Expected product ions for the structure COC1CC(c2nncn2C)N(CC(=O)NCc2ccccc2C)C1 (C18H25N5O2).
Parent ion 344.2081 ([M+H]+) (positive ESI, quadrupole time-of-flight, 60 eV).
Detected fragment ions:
77.0394: 8 "C6H5+"
79.0551: 8 "C6H7+"
80.0516: 3
103.0551: 8 "C8H7+"
105.0707: 100 "C8H9+"
Collision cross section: 188.6
